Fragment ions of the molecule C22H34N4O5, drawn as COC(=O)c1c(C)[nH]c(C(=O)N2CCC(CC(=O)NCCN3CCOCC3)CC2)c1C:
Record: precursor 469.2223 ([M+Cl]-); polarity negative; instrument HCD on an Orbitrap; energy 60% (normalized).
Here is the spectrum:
strong (>30%): 152.071 195.076 433.245 [C22H33N4O5-]
medium (5-30%): 141.102 221.092 [C11H13N2O3-] 254.187 [C13H24N3O2-] 303.133
